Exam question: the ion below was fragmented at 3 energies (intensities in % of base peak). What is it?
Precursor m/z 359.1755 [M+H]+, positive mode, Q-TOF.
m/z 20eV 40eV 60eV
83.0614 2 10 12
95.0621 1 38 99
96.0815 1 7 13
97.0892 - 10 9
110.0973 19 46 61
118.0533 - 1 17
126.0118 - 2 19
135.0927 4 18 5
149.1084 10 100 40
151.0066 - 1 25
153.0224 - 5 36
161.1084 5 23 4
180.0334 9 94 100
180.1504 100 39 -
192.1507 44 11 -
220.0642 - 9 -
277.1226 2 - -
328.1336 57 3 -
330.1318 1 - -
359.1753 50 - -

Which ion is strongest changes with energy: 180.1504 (C10H18N3+) at the low end, 180.0334 (C8H7ClN3+) at the high end.
1. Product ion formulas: 328.1336 C17H19ClN5+; 180.1504 C10H18N3+; 180.0334 C8H7ClN3+; 153.0224 C7H6ClN2+; 151.0066 C7H4ClN2+; 126.0118 C6H5ClN+; 118.0533 C7H6N2+; 110.0973 C7H12N+
2. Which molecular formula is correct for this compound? C18H23ClN6
3. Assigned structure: N#Cc1c(NCC2CCCN(C)C2c2ccnn2C)ncc(Cl)c1C
